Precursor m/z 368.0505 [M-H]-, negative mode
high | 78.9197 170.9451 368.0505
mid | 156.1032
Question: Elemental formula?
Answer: C16H20BrNO4
Question: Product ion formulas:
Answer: 170.9451 C6H4BrO-; 156.1032 C8H14NO2-; 78.9197 Br-
Question: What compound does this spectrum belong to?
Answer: 3-{1-[2-(3-bromophenoxy)acetyl]piperidin-3-yl}propanoic acid
Question: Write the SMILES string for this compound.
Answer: O=C(O)CCC1CCCN(C(=O)COc2cccc(Br)c2)C1
Question: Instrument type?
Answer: Bruker timsTOF Pro 2
Question: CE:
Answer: 20/40/60 eV combined
Question: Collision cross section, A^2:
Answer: 181.2
